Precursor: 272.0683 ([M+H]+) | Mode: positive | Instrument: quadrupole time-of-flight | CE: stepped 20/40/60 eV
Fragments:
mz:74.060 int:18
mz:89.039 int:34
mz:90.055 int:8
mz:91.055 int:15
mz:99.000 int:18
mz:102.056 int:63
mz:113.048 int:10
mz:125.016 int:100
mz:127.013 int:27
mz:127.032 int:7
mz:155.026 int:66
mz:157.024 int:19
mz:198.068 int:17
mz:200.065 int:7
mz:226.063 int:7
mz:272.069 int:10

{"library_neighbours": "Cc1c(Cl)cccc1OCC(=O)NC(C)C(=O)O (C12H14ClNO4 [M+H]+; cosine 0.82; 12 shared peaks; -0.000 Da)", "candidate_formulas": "C12H14ClNO4 (-0.4 ppm), C6H15ClN5O3P (+3.4 ppm), C9H11FN5O2P (-8.9 ppm); 31 CHNOPSFCl formulas within 10 ppm", "formula": "C12H14ClNO4", "fragments": "155.026 C8H8ClO+, 125.016 C7H6Cl+, 102.056 C4H8NO2+", "diagnostic_ions": "125.016 = chlorobenzyl", "smiles": "Cc1cc(Cl)ccc1OCC(=O)N(C)CC(=O)O", "name": "2-[2-(4-chloro-2-methylphenoxy)-N-methylacetamido]acetic acid"}
